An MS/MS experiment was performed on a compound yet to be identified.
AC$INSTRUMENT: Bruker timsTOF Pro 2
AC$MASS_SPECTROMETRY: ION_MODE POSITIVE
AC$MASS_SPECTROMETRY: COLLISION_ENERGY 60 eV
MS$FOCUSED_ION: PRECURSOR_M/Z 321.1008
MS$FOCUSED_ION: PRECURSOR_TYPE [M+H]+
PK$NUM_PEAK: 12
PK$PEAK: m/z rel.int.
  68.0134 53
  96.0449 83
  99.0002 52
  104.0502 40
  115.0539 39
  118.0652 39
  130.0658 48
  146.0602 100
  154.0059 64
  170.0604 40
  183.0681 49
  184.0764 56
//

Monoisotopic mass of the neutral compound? 320.0928. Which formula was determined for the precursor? C16H18ClN2O3+. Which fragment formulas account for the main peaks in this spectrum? 154.0059 C7H5ClNO+; 146.0602 C9H8NO+; 130.0658 C9H8N+; 118.0652 C8H8N+; 115.0539 C9H7+; 104.0502 C7H6N+; 99.0002 C5H4Cl+; 96.0449 C5H6NO+. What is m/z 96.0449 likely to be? C5H6NO+. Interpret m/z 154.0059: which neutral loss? C9H13NO2. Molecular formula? C16H17ClN2O3. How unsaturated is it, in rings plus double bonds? 9. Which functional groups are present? amide, benzene ring, aryl chloride. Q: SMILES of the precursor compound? CCc1noc(C)c1C(=O)N1CC(C)Oc2c(Cl)cccc21.
